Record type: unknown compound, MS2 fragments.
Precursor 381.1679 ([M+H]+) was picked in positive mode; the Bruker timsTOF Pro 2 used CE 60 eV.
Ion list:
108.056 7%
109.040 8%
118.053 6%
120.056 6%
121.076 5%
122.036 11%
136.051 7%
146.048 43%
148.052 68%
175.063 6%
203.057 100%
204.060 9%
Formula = C19H20N6O3
Smiles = CCC(=O)Nc1ccc(NC(=O)c2cnn(-c3ccc(=O)[nH]n3)c2C)cc1C
